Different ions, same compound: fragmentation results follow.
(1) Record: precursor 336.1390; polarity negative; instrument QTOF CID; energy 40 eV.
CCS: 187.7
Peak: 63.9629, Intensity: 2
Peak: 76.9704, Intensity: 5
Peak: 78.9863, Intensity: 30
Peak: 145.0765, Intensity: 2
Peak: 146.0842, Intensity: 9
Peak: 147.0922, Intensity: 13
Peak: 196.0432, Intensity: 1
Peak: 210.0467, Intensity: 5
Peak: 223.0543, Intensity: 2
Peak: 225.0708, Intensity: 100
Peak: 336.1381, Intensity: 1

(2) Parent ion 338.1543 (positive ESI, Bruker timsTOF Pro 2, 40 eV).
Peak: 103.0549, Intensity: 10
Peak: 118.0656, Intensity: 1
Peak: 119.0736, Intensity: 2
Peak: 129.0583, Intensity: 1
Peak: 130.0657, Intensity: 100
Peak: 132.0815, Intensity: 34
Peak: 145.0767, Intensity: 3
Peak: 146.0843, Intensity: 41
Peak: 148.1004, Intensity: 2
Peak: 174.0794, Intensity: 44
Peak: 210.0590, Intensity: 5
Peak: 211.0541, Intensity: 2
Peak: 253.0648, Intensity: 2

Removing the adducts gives 337.1463 from 336.1390 as [M-H]-, 337.1470 from 338.1543 as [M+H]+.
Formula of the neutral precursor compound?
C16H23N3O3S
Main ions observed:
from the [M-H]- precursor, 225.0708 C10H13N2O2S-; 210.0467 C9H10N2O2S-; 147.0922 C9H11N2-; 78.9863 CH3O2S-; 76.9704 CHO2S-
Putative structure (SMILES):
CC(C)=CCNC(=O)N1CCc2c(cccc2NS(C)(=O)=O)C1
